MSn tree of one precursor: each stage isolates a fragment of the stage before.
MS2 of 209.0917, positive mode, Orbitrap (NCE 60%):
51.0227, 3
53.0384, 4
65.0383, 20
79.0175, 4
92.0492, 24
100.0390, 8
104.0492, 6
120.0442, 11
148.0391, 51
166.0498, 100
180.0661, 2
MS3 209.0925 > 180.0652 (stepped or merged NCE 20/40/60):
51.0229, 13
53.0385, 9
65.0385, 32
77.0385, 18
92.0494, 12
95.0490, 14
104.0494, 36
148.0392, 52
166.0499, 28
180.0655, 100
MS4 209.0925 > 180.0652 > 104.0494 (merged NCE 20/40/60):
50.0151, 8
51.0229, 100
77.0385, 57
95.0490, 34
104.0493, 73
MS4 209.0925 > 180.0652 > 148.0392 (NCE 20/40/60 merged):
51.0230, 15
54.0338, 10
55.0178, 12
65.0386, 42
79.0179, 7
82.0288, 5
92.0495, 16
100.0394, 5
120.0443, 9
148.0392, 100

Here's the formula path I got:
C10H13N2O3+ -(CH3N)-> C9H10NO3+ -(C2H4O3)-> C7H6N+
C10H13N2O3+ -(CH3N)-> C9H10NO3+ -(CH4O)-> C8H6NO2+
What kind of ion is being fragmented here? [M+H]+. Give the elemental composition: C10H12N2O3. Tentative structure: COC(=O)c1c[nH]c2c(c1=O)CNCC2.
